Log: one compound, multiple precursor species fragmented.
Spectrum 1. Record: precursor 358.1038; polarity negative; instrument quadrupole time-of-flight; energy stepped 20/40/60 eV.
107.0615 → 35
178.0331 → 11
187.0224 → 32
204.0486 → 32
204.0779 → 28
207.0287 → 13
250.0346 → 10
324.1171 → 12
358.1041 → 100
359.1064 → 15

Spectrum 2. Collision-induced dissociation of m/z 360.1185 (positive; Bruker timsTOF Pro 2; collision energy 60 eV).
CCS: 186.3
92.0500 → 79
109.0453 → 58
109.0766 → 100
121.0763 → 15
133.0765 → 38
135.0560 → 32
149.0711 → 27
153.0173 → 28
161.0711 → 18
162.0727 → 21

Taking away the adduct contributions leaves 359.1111 from 358.1038 as [M-H]-, 359.1112 from 360.1185 as [M+H]+.
Question: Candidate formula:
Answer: C18H18FN3O2S
Question: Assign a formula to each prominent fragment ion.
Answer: from the [M-H]- precursor, 207.0287 C11H8FOS-, 204.0779 C10H10N3O2-, 204.0486 C11H10NOS-, 187.0224 C11H7OS-, 107.0615 C6H7N2-
Question: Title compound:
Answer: 6-[(2-fluorophenyl)methyl]-N-(5-methylpyridin-2-yl)-5-oxothiomorpholine-3-carboxamide
Question: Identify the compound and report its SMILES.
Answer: Cc1ccc(NC(=O)C2CSC(Cc3ccccc3F)C(=O)N2)nc1
